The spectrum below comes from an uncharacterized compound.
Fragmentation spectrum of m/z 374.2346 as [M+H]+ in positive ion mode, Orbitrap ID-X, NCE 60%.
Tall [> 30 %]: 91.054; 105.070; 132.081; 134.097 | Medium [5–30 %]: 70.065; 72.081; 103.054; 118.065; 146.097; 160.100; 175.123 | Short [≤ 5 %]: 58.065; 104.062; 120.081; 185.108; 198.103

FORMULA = C23H27N5
SMILES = Cc1nn(-c2ccccc2)c(C)c1C=NN1CCN(Cc2ccccc2)CC1
NAME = SANT-1
